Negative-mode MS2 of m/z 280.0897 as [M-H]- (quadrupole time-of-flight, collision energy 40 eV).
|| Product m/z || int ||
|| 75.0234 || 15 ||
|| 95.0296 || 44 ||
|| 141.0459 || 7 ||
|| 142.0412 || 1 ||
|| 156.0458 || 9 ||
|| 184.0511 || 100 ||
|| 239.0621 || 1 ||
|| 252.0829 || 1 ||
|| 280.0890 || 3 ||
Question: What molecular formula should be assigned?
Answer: C16H12FN3O
Question: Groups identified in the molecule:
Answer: amide; benzene ring; pyrazole; aryl fluoride
Question: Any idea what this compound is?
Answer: 3-fluoro-N-[4-(1H-pyrazol-3-yl)phenyl]benzamide
Question: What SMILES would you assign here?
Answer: O=C(Nc1ccc(-c2cc[nH]n2)cc1)c1cccc(F)c1
